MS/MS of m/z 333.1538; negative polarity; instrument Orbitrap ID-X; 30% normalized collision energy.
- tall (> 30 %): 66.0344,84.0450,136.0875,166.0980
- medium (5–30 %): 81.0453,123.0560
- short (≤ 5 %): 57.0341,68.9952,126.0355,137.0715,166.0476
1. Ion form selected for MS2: [M-H]-
2. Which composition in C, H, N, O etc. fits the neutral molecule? C14H21F3N4O2
3. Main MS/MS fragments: 166.0980 C8H12N3O-, 136.0875 C7H10N3-, 123.0560 C6H7N2O-, 84.0450 C4H6NO-, 66.0344 C4H4N-
4. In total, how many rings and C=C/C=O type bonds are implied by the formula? 5
5. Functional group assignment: urea; morpholine; pyrazole; trifluoromethyl
6. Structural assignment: CC(C)C(NC(=O)N1CCOC(c2ccnn2C)C1)C(F)(F)F
